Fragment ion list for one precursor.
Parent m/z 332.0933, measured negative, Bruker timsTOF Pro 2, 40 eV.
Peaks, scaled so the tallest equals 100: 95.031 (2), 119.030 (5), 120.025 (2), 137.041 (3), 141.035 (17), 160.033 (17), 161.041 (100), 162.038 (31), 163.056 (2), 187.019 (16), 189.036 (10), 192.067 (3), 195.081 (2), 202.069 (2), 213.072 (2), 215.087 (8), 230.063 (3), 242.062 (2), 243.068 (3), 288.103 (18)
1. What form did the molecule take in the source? [M-H]-
2. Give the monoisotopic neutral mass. 333.1013
3. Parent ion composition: C17H15FNO5-
4. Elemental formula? C17H16FNO5
5. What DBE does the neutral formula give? 10
6. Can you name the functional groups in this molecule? carboxylic acid, amide, benzene ring, furan, aryl fluoride
7. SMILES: O=C(NC1(C(=O)O)CCOCC1)c1ccc(-c2ccc(F)cc2)o1
8. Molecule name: 4-[5-(4-fluorophenyl)furan-2-amido]oxane-4-carboxylic acid
